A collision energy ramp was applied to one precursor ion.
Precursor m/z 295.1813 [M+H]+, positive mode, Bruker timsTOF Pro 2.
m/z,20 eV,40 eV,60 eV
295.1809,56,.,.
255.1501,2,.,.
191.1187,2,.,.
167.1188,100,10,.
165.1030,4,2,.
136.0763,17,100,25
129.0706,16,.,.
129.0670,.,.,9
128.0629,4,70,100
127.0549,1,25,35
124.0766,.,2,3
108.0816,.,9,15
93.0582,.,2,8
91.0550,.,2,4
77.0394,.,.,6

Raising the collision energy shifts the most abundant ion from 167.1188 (C9H15N2O+) to 128.0629 (C10H8+).
{"fragments": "167.1188 C9H15N2O+, 136.0763 C8H10NO+, 129.0706 C10H9+, 128.0629 C10H8+, 127.0549 C10H7+, 108.0816 C7H10N+", "formula": "C19H22N2O", "smiles": "C#CCC(NCc1ncc(C)c(OC)c1C)c1ccccc1"}
